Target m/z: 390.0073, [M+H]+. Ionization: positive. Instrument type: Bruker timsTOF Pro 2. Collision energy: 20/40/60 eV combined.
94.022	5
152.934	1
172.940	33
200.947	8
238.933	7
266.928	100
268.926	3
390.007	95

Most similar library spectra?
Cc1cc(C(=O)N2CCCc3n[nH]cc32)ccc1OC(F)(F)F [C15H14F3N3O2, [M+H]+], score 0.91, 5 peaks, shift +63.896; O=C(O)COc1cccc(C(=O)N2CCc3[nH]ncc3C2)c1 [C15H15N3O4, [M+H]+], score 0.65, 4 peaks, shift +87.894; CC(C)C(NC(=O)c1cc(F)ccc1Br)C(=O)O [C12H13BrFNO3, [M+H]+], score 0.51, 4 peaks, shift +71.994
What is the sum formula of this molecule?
C14H11BrF3N3O2
Structure, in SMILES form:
O=C(c1ccc(Br)c(OC(F)(F)F)c1)N1CCCc2n[nH]cc21
